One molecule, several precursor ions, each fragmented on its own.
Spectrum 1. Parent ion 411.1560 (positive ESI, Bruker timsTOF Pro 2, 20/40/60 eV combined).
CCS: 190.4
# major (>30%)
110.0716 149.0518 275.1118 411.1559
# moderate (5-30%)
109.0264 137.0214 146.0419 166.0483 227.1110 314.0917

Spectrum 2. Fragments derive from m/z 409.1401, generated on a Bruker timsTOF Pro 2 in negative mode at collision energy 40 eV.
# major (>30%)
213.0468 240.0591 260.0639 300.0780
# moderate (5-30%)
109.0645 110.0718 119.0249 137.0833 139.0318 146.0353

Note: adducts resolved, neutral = 410.1487 from 411.1560 as [M+H]+, 410.1474 from 409.1401 as [M-H]-.
formula	C18H18F4N6O
fragments	from the [M+H]+ precursor, 314.0917 C14H12F4N3O+, 110.0716 C5H8N3+, 109.0264 C4H4F3+
smiles	CCc1nc(CN2CCC(c3nc(-c4ccc(F)cc4)no3)(C(F)(F)F)C2)n[nH]1
